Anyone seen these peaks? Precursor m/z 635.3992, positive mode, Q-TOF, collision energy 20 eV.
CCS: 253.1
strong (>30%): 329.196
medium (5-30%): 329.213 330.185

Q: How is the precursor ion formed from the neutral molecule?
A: [2M+Na]+
Q: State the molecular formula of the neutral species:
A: C16H26N4O2
